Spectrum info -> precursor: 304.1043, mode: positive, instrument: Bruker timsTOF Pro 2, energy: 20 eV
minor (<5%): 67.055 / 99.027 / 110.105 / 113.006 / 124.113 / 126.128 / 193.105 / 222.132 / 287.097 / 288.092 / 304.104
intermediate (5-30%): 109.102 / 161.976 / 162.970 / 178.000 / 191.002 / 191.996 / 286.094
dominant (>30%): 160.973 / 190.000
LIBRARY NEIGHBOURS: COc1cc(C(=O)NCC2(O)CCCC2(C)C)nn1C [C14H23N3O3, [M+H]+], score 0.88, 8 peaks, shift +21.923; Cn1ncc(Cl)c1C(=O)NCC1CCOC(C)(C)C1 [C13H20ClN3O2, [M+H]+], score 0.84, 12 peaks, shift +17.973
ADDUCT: [M+H]+
CANDIDATE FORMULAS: C8H16F3N5O2S (-2.2 ppm), C13H21NO3S2 (+2.4 ppm), C13H14ClN7 (-9.6 ppm); 40 CHNOPSFCl formulas within 10 ppm
FORMULA: C13H21NO3S2
FRAGMENTS: 190.000 C6H8NO2S2+; 160.973 C5H5O2S2+; 109.102 C8H13+
SMILES: Cc1ccc(S(=O)(=O)NCC2(CO)CCCCC2)s1
